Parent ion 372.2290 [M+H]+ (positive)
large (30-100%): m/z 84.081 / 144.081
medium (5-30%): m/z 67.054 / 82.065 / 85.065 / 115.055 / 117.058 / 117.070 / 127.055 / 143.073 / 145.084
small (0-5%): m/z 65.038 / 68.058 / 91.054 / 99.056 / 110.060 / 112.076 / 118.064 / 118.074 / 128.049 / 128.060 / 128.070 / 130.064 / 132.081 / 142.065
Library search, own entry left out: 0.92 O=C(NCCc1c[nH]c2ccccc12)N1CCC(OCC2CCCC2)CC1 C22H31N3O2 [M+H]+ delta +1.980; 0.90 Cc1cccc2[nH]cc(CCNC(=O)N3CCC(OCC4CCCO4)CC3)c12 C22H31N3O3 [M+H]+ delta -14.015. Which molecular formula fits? C21H29N3O3. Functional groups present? urea, benzene ring, indole, piperidine. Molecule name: N-[2-(1H-indol-3-yl)ethyl]-4-[(oxolan-2-yl)methoxy]piperidine-1-carboxamide. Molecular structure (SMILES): O=C(NCCc1c[nH]c2ccccc12)N1CCC(OCC2CCCO2)CC1. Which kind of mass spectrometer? Bruker timsTOF Pro 2. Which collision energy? 60 eV. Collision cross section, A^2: 184.8.
